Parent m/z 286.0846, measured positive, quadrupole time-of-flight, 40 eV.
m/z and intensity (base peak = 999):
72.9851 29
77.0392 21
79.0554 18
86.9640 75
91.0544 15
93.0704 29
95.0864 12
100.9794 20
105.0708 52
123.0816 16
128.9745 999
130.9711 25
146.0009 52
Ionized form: [M+H]+
Which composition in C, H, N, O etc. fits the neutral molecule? C13H16ClNO4
Proposed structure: O=C(NC1CC(O)C12CCOCC2)c1ccoc1Cl
